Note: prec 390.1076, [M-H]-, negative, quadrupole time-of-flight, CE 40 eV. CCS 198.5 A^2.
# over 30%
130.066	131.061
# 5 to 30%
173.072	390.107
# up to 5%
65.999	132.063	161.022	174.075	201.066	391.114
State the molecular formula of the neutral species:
C19H16F3N3O3
What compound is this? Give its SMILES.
Cc1ccc(-n2[nH]c(C(=O)NCc3ccc(OC(F)F)c(F)c3)cc2=O)cc1
What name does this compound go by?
N-{[4-(difluoromethoxy)-3-fluorophenyl]methyl}-1-(4-methylphenyl)-5-oxo-2,5-dihydro-1H-pyrazole-3-carboxamide
